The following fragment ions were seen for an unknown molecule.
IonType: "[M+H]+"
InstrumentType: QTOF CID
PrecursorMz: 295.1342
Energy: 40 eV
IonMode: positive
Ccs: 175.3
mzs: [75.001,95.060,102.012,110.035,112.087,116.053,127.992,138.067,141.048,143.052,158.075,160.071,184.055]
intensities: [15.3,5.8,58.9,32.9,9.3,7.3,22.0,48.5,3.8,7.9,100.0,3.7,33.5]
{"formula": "C12H18N6OS", "rdbe": "7", "smiles": "CCn1cc(NC(=O)Nc2nnc(C(C)(C)C)s2)cn1"}
